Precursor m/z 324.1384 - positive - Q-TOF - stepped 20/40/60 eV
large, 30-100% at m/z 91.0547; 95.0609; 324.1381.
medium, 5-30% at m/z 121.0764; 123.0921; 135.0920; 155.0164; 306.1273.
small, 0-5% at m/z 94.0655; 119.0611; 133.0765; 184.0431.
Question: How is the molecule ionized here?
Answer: [M+H]+
Question: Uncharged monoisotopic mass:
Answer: 323.1304
Question: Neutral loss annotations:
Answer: H2O (water) to 306.1273
Question: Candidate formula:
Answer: C15H21N3O3S
Question: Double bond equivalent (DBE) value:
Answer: 7
Question: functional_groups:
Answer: alcohol; sulfonamide; benzene ring; pyrazole
Question: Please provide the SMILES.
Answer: Cc1ccc(S(=O)(=O)NCC(CO)Cc2cnn(C)c2)cc1
Question: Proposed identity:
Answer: N-{3-hydroxy-2-[(1-methyl-1H-pyrazol-4-yl)methyl]propyl}-4-methylbenzene-1-sulfonamide
